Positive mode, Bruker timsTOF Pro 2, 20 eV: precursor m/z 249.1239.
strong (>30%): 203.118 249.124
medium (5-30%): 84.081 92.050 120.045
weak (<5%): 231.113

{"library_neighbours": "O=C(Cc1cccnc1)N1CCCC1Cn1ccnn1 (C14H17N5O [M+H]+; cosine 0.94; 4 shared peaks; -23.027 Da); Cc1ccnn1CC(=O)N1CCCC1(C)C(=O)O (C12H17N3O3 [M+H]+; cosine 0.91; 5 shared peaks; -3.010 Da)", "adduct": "[M+H]+", "candidate_formulas": "C13H16N2O3 (+2.1 ppm), C12H21ClO3 (-5.2 ppm), C8H17ClN6O (+5.6 ppm); 11 CHNOPSFCl formulas within 10 ppm", "formula": "C13H16N2O3", "diagnostic_ions": "84.081 = tetrahydropyridinium (piperidine type)", "smiles": "Cc1cccc(C(=O)N2CCCCC2C(=O)O)n1", "name": "1-(6-methylpyridine-2-carbonyl)piperidine-2-carboxylic acid"}
